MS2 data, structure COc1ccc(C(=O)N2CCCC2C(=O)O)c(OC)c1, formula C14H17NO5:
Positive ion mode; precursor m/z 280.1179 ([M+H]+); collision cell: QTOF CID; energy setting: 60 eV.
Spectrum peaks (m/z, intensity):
# BIG PEAKS (over 30%)
77.039 [C6H5+] / 92.027 [C6H4O+] / 107.013 [C6H3O2+] / 122.037 [C7H6O2+] / 165.055 [C9H9O3+]
# MID-SIZE PEAKS (5 to 30%)
79.019 [C5H3O+] / 94.042 [C6H6O+] / 107.050 [C7H7O+] / 135.045 [C8H7O2+] / 150.032
# SMALL PEAKS (up to 5%)
79.055 [C6H7+] / 105.036 [C7H5O+] / 109.065 [C7H9O+] / 120.021 [C7H4O2+]
CCS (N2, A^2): 159.0
